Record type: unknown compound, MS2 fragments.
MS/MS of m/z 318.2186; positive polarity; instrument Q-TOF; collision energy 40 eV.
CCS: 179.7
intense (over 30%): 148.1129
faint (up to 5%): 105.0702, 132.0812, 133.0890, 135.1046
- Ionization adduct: [M+H]+
- Assign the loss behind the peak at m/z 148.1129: C8H14N2O2
- Elemental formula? C18H27N3O2
- Which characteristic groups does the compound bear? amide; aniline nitrogen; benzene ring; piperidine
- Any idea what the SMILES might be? CC(=O)N1CCC(NC(=O)CN(C)c2cc(C)cc(C)c2)CC1
